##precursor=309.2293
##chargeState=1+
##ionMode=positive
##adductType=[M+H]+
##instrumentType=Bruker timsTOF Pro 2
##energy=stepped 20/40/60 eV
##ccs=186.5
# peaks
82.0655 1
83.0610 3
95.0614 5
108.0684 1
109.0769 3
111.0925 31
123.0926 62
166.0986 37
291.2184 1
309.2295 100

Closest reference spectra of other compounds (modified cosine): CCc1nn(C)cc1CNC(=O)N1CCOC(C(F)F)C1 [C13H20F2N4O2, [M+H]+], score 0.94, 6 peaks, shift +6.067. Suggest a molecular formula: C16H28N4O2. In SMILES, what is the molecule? CCc1nn(C)cc1CNC(=O)NC1CC(C)(C)OC1(C)C.
